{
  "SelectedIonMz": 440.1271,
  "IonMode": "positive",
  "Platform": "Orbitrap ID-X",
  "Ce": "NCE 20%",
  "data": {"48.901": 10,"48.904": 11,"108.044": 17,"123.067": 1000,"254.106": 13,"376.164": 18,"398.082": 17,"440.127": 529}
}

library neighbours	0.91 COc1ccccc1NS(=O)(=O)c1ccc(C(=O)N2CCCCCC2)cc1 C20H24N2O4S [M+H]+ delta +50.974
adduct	[M+H]+
formula	C22H21N3O5S
groups	lactam; methoxy; aniline nitrogen; sulfonamide; benzene ring; pyridine
smiles	CCCN1C(=O)c2cc(S(=O)(=O)Nc3ccccc3OC)ccc2Oc2cccnc21
